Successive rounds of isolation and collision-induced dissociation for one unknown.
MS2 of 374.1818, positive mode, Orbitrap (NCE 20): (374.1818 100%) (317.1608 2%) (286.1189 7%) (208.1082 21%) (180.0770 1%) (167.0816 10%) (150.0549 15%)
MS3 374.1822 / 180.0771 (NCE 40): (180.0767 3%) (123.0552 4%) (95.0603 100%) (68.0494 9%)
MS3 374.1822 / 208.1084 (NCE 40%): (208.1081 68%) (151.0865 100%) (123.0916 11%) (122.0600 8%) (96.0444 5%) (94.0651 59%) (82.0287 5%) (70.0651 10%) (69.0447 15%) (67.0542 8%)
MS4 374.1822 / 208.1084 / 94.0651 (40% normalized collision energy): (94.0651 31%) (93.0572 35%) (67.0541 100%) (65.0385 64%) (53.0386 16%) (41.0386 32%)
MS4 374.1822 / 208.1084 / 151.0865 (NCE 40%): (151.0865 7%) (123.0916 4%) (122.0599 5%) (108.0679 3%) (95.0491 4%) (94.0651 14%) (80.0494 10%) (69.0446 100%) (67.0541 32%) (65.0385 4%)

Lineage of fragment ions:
C18H24N5O4+, minus C10H14N2O2 gives C8H10N3O2+
C18H24N5O4+, minus C8H10N2O2 gives C10H14N3O2+, minus C4H6N2O2 gives C6H8N+
C18H24N5O4+, minus C8H10N2O2 gives C10H14N3O2+, minus C2H3NO gives C8H11N2O+
Which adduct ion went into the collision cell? [M+H]+
Best-fit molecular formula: C18H23N5O4
Canonical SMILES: Cn1c(N2CCC(NCc3cc4c(cn3)OCCO4)C2)cc(=O)n(C)c1=O
